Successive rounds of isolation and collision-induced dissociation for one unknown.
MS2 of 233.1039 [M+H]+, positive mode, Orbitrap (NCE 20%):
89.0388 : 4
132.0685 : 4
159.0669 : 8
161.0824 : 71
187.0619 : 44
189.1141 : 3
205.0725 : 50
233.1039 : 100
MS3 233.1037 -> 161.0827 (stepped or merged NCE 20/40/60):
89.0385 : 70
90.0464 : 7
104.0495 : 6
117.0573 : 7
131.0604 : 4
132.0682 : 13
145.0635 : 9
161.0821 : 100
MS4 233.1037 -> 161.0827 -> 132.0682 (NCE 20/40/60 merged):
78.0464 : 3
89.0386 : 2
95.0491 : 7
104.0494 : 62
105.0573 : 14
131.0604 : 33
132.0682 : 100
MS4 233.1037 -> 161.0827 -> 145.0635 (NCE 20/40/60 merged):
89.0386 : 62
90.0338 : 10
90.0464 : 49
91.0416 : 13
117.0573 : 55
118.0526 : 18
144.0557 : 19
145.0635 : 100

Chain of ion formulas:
C11H13N4O2+ -(C3H4O2)-> C8H9N4+ -(HN2)-> C8H8N2+
C11H13N4O2+ -(C3H4O2)-> C8H9N4+ -(H2N)-> C8H7N3+
Give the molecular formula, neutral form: C11H12N4O2. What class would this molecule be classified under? Organoheterocyclic compounds > Diazanaphthalenes > Benzodiazines. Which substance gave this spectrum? todralazine. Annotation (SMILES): CCOC(=O)NNc1nncc2ccccc12.
